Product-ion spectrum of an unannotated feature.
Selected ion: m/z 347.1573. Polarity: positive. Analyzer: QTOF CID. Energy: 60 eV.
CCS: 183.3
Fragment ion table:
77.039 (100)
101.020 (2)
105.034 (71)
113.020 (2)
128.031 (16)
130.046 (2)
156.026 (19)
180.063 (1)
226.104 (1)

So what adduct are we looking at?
[M+H]+
Molecular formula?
C19H20F2N2O2
Give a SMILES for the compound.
CCN(C(=O)CCCNC(=O)c1ccccc1)c1ccc(F)c(F)c1
